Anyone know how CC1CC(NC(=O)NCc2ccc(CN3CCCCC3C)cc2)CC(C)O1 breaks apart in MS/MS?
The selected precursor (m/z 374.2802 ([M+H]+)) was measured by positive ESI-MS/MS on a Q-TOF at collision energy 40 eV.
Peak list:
strong (>30%): 120.081 [C8H10N+] 163.087 [C9H11N2O+] 146.060 [C9H8NO+] 91.055 [C7H7+]
medium (5-30%): 93.070 [C7H9+] 69.071 [C5H9+] 275.176 [C16H23N2O2+] 113.097 [C7H13O+] 130.123 [C7H16NO+] 119.073 [C8H9N+] 214.159 232.170 95.086 [C7H11+] 189.103 [C11H13N2O+] 98.097 [C6H12N+] 118.066 [C8H8N+]
